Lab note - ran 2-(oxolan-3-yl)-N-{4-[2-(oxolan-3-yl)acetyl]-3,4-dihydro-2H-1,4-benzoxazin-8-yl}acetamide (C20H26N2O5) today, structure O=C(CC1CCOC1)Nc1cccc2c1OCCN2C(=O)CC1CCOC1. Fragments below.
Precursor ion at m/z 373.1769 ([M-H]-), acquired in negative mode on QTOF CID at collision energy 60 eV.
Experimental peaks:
{120.047(22.9%) | 121.041(41.5%) | 122.061(19.1%) | 147.033(78.9%) | 148.029(16.3%) | 149.069(19.0%) | 149.073(50.7%) | 175.015(100.0%)}
CCS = 195.9
